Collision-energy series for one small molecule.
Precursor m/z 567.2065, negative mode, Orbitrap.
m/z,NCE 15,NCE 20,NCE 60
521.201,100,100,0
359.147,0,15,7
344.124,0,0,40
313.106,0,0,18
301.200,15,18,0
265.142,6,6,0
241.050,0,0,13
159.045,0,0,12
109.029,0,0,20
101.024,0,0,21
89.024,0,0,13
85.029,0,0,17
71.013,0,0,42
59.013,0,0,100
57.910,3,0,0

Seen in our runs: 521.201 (C26H33O11-) tops the low-energy scan, 59.013 (C2H3O2-) tops the high-energy scan.
ADDUCT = [M+HCOO]-
FRAGMENTS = 521.201 C26H33O11-, 344.124 C19H20O6-, 313.106 C18H17O5-, 241.050 C14H9O4-, 159.045 C10H7O2-, 109.029 C6H5O2-, 101.024 C4H5O3-, 89.024 C3H5O3-
FORMULA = C26H34O11
SMILES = COc1cc(C2c3cc(O)c(OC)cc3CC(COC3OC(CO)C(O)C(O)C3O)C2CO)ccc1O
